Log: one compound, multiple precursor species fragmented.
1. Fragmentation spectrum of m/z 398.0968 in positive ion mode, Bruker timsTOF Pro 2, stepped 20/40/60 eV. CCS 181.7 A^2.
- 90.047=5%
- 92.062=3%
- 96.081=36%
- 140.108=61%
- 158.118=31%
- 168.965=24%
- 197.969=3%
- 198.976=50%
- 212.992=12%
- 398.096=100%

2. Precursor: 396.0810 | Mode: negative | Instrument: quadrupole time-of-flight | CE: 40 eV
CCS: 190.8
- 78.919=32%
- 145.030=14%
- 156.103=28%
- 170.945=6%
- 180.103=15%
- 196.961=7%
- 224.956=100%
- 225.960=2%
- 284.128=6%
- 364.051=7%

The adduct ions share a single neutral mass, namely 397.0895 from 398.0968 as [M+H]+; 397.0883 from 396.0810 as [M-H]-.
{"formula": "C18H24BrNO4", "fragments": "from the [M-H]- precursor, 224.956 C9H6BrO2-; 196.961 C8H6BrO-; 180.103 C10H14NO2-; 156.103 C8H14NO2-; 78.919 Br-", "smiles": "COc1ccc(Br)cc1CCC(=O)N1CCCC(CCC(=O)O)C1"}
